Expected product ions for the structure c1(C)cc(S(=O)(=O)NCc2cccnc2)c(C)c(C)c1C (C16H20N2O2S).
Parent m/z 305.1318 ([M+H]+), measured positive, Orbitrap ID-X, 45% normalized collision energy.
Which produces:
• 79.0414=32 C5H5N+
• 92.0492=12 C6H6N+
• 107.0601=100 C6H7N2+
• 108.0679=45 C6H8N2+
• 119.0853=6 C9H11+
• 133.1009=31 C10H13+
• 134.1087=16 C10H14+
• 305.1320=30 C16H21N2O2S+
